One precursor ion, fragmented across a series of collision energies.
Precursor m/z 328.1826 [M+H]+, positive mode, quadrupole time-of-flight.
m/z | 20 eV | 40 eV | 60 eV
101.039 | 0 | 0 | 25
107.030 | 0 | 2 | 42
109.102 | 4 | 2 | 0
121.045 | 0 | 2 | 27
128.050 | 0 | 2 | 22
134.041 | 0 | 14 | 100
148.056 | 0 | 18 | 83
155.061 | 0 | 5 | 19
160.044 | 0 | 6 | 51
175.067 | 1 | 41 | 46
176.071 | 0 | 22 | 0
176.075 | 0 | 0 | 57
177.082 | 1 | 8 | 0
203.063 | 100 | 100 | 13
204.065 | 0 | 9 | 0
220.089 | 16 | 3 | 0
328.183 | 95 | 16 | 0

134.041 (C8H5FN+) becomes the base peak at high energy, while 203.063 (C11H8FN2O+) holds that role at low energy.
Fragments	220.089 C11H11FN3O+; 203.063 C11H8FN2O+; 176.075 C10H9FN2+; 175.067 C10H8FN2+; 160.044 C9H5FN2+; 148.056 C9H7FN+; 134.041 C8H5FN+; 107.030 C7H4F+
Formula	C19H22FN3O
Smiles	Cn1cc(-c2ccc(F)c(C(=O)NC3CC3C3CCCC3)c2)cn1
